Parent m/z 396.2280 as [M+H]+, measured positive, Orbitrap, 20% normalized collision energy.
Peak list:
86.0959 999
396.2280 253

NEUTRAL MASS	395.2209
FRAGMENTS	86.0959 C5H12N+
FORMULA	C23H29N3O3
SMILES	CCOC(=O)Nc1ccc2c(c1)N(C(=O)CN(CC)CC)c1ccccc1CC2
NAME	CINPA1
